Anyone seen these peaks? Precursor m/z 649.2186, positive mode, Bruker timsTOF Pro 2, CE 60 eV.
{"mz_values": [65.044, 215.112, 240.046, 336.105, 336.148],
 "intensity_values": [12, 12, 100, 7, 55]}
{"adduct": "[2M+Na]+", "neutral_mass": "313.1150", "formula": "C13H14F3N5O", "smiles": "Cc1cc(NC2C=CC(CO)C2)n2nc(C(F)(F)F)nc2n1"}
